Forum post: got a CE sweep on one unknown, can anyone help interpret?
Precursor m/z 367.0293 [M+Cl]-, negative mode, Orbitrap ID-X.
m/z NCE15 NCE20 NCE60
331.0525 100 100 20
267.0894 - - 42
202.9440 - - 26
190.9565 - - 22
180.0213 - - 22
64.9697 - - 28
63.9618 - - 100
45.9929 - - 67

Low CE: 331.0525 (C13H16ClN2O4S-) most intense. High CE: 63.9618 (O2S-) most intense.
Identify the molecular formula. C13H17ClN2O4S. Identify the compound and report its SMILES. Clc1ccc(S(=O)(=O)NC2CCC(C)CC2)cc1[N+](=O)[O-].
